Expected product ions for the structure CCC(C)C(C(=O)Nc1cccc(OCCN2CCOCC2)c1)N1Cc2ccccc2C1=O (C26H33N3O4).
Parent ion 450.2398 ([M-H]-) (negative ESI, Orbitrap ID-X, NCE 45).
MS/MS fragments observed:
++ [5–30 %]	107.0367 [C6H5NO-]	200.1066 [C13H14NO-]	202.1223 [C13H16NO-]	336.1459 [C20H20N2O3-]
+++ [> 30 %]	108.0446 [C6H6NO-]	132.0446 [C8H6NO-]	221.1279 [C12H17N2O2-]	222.0544
